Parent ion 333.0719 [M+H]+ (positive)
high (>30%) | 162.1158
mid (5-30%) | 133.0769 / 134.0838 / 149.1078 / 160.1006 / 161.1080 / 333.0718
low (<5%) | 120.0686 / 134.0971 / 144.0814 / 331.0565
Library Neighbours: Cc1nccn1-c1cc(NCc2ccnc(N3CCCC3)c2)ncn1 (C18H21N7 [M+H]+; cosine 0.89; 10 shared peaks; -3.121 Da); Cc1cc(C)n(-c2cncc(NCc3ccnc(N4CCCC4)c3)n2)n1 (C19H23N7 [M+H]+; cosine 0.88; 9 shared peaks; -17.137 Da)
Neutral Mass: 332.0637
Formula: C15H17BrN4
Precursor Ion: C15H18BrN4+
Smiles: c1cc(Br)cnc1NCc1ccnc(N2CCCC2)c1
Instrument: Bruker timsTOF Pro 2
Collision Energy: 40 eV
Ccs: 172.8
